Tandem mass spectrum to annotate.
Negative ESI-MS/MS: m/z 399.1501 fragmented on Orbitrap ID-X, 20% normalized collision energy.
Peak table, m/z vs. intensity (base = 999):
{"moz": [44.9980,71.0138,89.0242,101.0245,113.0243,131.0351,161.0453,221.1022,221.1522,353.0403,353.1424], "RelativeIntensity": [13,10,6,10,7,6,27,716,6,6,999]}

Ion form [M+HCOO]-; neutral M computed as 399.1501 - 44.9982 = 354.1519.
Note: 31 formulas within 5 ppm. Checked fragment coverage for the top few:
C13H21F3N4O4 +1.2 ppm, 100%
C11H18N10O4 +1.8 ppm, 100%
C14H26O10 -2.0 ppm, 99%
C11H26N6O3S2 +3.2 ppm, 100%
Candidate C14H26O10 preferred (-2.0 ppm, RDBE 2); candidates such as C11H18N10O4 achieve the same coverage only with more heteroatom kinds.
Formulas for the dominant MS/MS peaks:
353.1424 C14H25O10-, loss of formic acid from the adduct (CH2O2)
221.1022 C9H17O6-, loss of C6H10O6
Superclass/class: Organooxygen compounds / Carbohydrates and carbohydrate conjugates
The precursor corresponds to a C14H26O10 species with structure CCCOC1OC(CO)C(O)C(O)C1OC1OCC(O)C(O)C1O.
